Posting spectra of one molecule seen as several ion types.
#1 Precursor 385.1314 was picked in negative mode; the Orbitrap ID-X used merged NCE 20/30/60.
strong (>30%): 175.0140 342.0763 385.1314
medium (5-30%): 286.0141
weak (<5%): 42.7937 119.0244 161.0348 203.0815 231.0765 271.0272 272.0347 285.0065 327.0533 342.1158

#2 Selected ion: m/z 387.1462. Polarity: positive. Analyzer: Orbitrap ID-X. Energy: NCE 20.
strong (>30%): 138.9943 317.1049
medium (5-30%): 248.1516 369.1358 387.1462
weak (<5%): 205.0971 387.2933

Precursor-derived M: 386.1387 from 385.1314 as [M-H]-, 386.1389 from 387.1462 as [M+H]+.
Q: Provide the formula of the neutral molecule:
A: C21H23ClN2O3
Q: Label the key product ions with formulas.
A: from the [M-H]- precursor, 342.0763 C18H15ClN2O3-, 286.0141 C14H7ClN2O3-, 285.0065 C14H6ClN2O3-, 271.0272 C14H8ClN2O2-
Q: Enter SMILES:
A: CCCN1C(=O)C(C)(C)COc2ccc(NC(=O)c3ccc(Cl)cc3)cc21
